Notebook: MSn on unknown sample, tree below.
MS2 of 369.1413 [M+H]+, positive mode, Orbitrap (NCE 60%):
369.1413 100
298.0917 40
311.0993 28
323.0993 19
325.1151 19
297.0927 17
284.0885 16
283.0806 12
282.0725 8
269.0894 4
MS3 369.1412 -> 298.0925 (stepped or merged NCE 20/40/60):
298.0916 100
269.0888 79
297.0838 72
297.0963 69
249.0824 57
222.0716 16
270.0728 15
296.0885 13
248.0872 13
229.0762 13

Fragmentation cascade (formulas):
C21H19F2N2O2+ -(C4H7O)-> C17H12F2N2O+
Deduce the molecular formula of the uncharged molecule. C21H18F2N2O2
In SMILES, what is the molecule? Oc1c(F)cc(-c2cnccc2-c2ccc(N3CCOCC3)cc2)cc1F
